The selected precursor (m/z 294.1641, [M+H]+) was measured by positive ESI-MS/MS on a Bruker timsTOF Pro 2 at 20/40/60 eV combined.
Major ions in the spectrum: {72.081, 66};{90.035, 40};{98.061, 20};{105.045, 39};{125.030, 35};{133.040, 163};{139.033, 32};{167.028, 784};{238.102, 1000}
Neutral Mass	293.1562
Precursor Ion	C15H24N3OS+
Fragments	238.102 C11H16N3OS+, 167.028 C7H7N2OS+, 133.040 C7H5N2O+, 90.035 C6H4N+, 72.081 C4H10N+
Formula	C15H23N3OS
Smiles	c1(CNC(=O)N2CCCC2)ccnc(SC(C)(C)C)c1
Name	N-{[2-(tert-butylsulfanyl)pyridin-4-yl]methyl}pyrrolidine-1-carboxamide
